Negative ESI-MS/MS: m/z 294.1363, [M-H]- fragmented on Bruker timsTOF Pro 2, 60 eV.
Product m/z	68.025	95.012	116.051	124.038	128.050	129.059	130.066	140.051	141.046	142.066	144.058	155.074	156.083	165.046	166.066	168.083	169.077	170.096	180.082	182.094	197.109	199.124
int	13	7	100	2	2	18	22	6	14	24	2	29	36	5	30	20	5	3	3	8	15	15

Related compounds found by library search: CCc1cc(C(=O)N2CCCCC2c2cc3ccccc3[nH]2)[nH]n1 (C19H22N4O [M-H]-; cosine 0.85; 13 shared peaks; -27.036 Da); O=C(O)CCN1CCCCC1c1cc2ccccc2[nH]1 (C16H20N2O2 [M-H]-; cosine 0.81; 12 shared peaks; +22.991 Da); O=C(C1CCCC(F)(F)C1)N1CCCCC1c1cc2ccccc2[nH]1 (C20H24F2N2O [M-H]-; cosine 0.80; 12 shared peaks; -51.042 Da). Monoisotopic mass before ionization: 295.1433. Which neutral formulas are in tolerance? C16H17N5O (+0.9 ppm), C11H17F4N5 (+5.3 ppm), C10H22ClN5O3 (+8.3 ppm), C9H22N5O4P (+8.9 ppm), C12H23ClFN3O2 (-9.2 ppm); 19 CHNOPSFCl formulas within 10 ppm. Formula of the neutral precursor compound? C16H17N5O. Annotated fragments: 166.066 C12H8N-, 156.083 C11H10N-, 155.074 C11H9N-, 142.066 C10H8N-, 116.051 C8H6N-. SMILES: c1(C(=O)N2CCCCC2c2cc3ccccc3[nH]2)c[nH]nn1.
